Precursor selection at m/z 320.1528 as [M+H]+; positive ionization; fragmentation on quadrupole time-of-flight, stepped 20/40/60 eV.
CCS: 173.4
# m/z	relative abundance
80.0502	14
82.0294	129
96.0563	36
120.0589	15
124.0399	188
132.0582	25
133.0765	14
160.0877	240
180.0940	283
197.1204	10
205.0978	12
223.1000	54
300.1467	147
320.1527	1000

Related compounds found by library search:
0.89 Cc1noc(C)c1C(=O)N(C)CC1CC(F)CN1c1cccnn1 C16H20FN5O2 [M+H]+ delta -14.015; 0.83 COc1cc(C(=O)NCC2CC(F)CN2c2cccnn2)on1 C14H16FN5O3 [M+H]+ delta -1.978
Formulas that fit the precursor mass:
C7H20ClF2N9O (+2.5 ppm), C15H18FN5O2 (+3.4 ppm), C13H26N3O2PS (-8.8 ppm); 34 CHNOPSFCl formulas within 10 ppm
Which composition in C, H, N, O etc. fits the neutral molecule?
C15H18FN5O2
MS2 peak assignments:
300.1467 C15H18N5O2+; 223.1000 C10H12FN4O+; 180.0940 C9H11FN3+; 124.0399 C6H6NO2+
Predicted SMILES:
Cc1noc(C)c1C(=O)NCC1CC(F)CN1c1cccnn1
